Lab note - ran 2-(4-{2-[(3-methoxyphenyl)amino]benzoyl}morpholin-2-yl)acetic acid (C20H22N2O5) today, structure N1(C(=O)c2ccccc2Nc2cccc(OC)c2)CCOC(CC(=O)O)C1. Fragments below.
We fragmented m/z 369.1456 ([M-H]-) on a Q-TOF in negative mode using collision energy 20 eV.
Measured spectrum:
tall (30-100%): 242.083, 369.146 [C20H21N2O5-]
medium (5-30%): 325.157 [C19H21N2O3-], 285.126 [C16H17N2O3-], 198.093 [C13H12NO-]
short (0-5%): 176.071 [C10H10NO2-]
CCS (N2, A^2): 186.6
